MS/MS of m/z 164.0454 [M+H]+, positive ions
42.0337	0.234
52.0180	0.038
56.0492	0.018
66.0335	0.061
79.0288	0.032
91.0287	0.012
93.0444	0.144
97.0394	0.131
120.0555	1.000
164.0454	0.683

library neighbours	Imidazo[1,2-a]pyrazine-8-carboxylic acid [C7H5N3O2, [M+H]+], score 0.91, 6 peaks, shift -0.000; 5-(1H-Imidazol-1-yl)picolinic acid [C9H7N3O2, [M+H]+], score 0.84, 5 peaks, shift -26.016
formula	C7H5N3O2
neutral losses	CO2 (carbon dioxide) to 120.0555
rdbe	7
groups	carboxylic acid, imidazole
smiles	O=C(O)c1cnc2cccnn12
instrument	Orbitrap ID-X
collision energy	NCE 20/30/60 merged
